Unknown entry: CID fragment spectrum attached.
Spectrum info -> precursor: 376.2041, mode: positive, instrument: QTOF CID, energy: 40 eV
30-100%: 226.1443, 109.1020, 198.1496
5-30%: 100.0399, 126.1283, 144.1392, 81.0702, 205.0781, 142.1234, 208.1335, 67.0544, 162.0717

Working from [M+H]+: M = 376.2041 - 1.0073 = 375.1968 Da.
formula_candidates=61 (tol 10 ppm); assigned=C20H26FN3O3; error=+2.7 ppm; rdbe=9
My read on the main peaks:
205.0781 C11H10FN2O+, loss of C9H17NO2
198.1496 C11H20NO2+, loss of C9H7FN2O
144.1392 C8H18NO+, loss of C12H9FN2O2
142.1234 C8H16NO+, loss of C12H11FN2O2
126.1283 C8H16N+, loss of C12H11FN2O3
109.1020 C8H13+, loss of C12H14FN3O3
81.0702 C6H9+, loss of C14H18FN3O3
Structural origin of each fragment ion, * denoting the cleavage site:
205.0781 *CCc1nc(-c2ccc(F)c(C)c2)no1
198.1496 *CCC(=O)N1CCC(CC)(CO)CC1
144.1392 *N1CCC(CC)(CO)CC1
142.1234 *N1CCC(CC)(CO)CC1
The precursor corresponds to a C20H26FN3O3 species with structure CCC1(CO)CCN(C(=O)CCc2nc(-c3ccc(F)c(C)c3)no2)CC1.
